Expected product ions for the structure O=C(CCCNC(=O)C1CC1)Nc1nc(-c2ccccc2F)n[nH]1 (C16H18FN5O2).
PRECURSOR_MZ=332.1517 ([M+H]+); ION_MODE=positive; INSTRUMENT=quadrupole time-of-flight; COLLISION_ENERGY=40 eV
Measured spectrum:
69.034 42 C4H5O+
86.061 21 C4H8NO+
179.074 100 C8H8FN4+
205.053 9 C9H6FN4O+
206.060 13
246.115 26 C12H13FN5+
247.101 9 C12H12FN4O+
